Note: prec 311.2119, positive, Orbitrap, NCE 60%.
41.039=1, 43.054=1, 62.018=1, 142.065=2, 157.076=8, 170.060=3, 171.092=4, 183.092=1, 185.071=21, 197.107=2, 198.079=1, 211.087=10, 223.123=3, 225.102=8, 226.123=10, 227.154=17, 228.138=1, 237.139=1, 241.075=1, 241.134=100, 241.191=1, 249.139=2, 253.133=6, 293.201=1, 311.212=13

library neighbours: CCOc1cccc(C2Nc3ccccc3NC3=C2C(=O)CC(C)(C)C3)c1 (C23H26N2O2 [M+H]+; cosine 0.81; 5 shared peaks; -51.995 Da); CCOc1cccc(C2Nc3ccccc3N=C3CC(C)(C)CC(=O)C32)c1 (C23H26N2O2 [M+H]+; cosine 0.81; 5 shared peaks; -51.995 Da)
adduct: [M+H]+
formula: C20H26N2O
precursor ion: C20H27N2O+
name: 3,3-dimethyl-9-(pentylamino)-3,4-dihydro-1(2H)-acridinone
smiles: CCCCCNc1c2c(nc3ccccc13)CC(C)(C)CC2=O
